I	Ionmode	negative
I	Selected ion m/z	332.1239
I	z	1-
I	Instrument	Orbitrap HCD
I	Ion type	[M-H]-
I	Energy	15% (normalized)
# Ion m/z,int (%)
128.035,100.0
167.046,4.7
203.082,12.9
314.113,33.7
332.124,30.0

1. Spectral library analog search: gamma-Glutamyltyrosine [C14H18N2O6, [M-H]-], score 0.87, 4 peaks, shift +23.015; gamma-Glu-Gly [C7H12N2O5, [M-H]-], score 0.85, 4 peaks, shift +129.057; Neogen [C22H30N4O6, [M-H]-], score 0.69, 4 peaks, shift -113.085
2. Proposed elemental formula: C16H19N3O5
3. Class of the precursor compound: Organic acids and derivatives > Carboxylic acids and derivatives > Amino acids, peptides, and analogues
4. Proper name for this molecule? Bestim
5. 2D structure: C(CC(N)C(=O)O)C(=O)NC(Cc1c[nH]c2ccccc12)C(=O)O
